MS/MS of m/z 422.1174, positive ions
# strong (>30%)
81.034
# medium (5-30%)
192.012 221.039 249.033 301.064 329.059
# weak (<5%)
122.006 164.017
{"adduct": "[M+H]+", "candidate_formulas": "C22H19N3O4S (+1.2 ppm), C23H12FN7O (+3.3 ppm), C19H20ClF4NO3 (+7.9 ppm), C12H29ClN5O3PS2 (-8.7 ppm), C15H19ClF3N7S (+9.0 ppm); 206 CHNOPSFCl formulas within 10 ppm", "formula": "C22H19N3O4S", "precursor_ion": "C22H20N3O4S+", "fragments": "329.059 C16H13N2O4S+; 301.064 C15H13N2O3S+; 192.012 C9H6NO2S+; 164.017 C8H6NOS+; 122.006 C6H4NS+; 81.034 C5H5O+", "smiles": "Cc1oc(-c2cccs2)nc1C(=O)N(CC(=O)Nc1ccccc1)Cc1ccco1", "name": "2-{N-[(furan-2-yl)methyl]-1-[5-methyl-2-(thiophen-2-yl)-1,3-oxazol-4-yl]formamido}-N-phenylacetamide", "instrument": "Bruker timsTOF Pro 2", "collision_energy": "20/40/60 eV combined", "ccs": "198.0"}
